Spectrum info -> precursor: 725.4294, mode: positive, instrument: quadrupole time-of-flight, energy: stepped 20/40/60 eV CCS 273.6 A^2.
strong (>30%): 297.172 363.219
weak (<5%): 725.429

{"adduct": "[2M+H]+", "neutral_mass": "362.2107", "formula": "C22H26N4O", "fragments": "363.219 C22H27N4O+; 297.172 C17H21N4O+", "name": "N-(2-methyl-5-{5H,6H,7H,8H,9H-[1,2,4]triazolo[4,3-a]azepin-3-yl}phenyl)bicyclo[2.2.1]hept-5-ene-2-carboxamide", "smiles": "Cc1ccc(-c2nnc3n2CCCCC3)cc1NC(=O)C1CC2C=CC1C2"}
